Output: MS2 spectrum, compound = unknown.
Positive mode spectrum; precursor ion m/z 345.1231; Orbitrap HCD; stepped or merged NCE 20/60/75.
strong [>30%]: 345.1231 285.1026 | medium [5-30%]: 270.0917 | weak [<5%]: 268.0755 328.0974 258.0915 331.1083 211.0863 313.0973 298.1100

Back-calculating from [M+H]+, 345.1231 - 1.0073 yields a neutral mass of 344.1158 Da.
43 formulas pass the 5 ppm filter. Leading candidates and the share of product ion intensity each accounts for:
C11H14F2N8O3 +0.4 ppm, 100%
C21H16N2O3 -0.8 ppm, 100%
C13H20N4O5S +1.1 ppm, 100%
C15H17N6O2P +2.2 ppm, 100%
Fragment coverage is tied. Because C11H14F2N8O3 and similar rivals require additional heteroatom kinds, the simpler C21H16N2O3 is chosen (-0.8 ppm; RDBE 15).
Fragment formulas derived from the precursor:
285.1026 C19H13N2O+, loss of C2H4O2
270.0917 C19H12NO+, loss of C2H5NO2
268.0755 C19H10NO+, loss of C2H7NO2
Pieces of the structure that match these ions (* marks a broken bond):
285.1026 *c1ccccc1-c1c2ccc(=N)cc-2oc2cc(N)ccc12
270.0917 *c1ccc2c(-c3ccccc3*)c3ccc(=N)cc-3oc2c1
268.0755 *c1ccc2c(-c3ccccc3*)c3ccc(=N)cc-3oc2c1
Assigned: Rhodamine 123 free base / C21H16N2O3 / COC(=O)c1ccccc1-c1c2ccc(=N)cc-2oc2cc(N)ccc12
